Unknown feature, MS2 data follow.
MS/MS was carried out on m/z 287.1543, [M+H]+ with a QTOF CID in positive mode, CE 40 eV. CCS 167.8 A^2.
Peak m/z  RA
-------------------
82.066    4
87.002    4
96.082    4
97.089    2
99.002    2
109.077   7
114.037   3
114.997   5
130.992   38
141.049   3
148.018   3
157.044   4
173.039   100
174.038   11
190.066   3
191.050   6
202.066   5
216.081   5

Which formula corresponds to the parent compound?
C12H22N4O2S
Rings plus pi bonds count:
4
Functional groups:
primary amine; sulfonamide; piperidine; imidazole
What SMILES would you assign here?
CC1CC(N)CCN1S(=O)(=O)c1cn(C(C)C)cn1
